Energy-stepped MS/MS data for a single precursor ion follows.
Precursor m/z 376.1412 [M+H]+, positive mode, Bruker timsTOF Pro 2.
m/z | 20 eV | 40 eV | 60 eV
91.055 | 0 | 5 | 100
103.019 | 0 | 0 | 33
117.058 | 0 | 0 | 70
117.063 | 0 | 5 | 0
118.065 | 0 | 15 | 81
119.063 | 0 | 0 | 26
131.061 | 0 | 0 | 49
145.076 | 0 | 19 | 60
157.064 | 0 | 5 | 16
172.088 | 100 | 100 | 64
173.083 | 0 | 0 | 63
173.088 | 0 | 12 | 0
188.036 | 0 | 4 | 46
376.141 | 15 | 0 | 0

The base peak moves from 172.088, C10H10N3+, at the lowest energy to 91.055, C7H7+, at the highest.
1. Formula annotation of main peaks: 188.036 C10H6NO3+; 173.083 C9H9N4+; 172.088 C10H10N3+; 131.061 C8H7N2+; 118.065 C8H8N+; 117.058 C8H7N+; 103.019 C7H3O+; 91.055 C7H7+
2. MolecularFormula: C20H17N5O3
3. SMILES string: c12ccc(C(=O)NC(C)c3ccc(-n4cncn4)cc3)cc1C(=O)N(C)C2=O
